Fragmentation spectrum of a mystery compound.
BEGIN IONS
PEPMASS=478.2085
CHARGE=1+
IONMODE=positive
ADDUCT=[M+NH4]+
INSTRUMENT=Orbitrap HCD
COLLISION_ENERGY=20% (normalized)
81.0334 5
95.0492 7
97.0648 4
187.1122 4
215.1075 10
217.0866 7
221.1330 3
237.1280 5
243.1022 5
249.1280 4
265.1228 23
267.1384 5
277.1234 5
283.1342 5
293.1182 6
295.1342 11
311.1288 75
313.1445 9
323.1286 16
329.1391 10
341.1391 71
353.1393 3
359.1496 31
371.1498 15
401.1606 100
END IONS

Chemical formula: C24H28O9. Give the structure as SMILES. CC(=O)OCC12C(=O)CC(C)C3(CC(c4ccoc4)OC3=O)C1CCC(OC(C)=O)C21CO1. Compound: Teucryeminone.
